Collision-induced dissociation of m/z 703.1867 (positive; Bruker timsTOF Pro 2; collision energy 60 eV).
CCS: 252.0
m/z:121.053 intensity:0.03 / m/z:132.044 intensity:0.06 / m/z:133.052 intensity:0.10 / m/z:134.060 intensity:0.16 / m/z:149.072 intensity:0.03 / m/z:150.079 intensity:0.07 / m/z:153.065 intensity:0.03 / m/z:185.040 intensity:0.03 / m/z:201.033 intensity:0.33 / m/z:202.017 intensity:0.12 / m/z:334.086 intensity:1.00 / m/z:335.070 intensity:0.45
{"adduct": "[2M+H]+", "formula": "C15H17N3O5S", "smiles": "CCn1cc(S(=O)(=O)N(C)c2ccc(C(N)=O)cc2)cc1C(=O)O"}
